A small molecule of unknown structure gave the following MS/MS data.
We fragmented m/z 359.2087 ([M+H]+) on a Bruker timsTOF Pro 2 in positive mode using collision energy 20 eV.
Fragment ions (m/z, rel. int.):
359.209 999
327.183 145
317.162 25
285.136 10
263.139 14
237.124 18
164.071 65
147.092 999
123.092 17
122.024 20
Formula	C19H26N4O3
Smiles	COC1CC(c2nc(C)c(C)[nH]2)N(C(=O)c2ccc(OC(C)C)nc2)C1
